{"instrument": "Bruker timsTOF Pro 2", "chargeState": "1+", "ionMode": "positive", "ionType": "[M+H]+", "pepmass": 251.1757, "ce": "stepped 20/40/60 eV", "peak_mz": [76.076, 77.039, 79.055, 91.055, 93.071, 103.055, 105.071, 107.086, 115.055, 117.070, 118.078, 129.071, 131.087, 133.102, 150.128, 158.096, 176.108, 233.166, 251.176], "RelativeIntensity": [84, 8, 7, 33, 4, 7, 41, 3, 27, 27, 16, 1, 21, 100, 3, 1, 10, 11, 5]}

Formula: C14H22N2O2
Report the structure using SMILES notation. Cc1ccc(CCNC(=O)NCC(C)O)c(C)c1
Which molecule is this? 1-[2-(2,4-dimethylphenyl)ethyl]-3-[(2R)-2-hydroxypropyl]urea
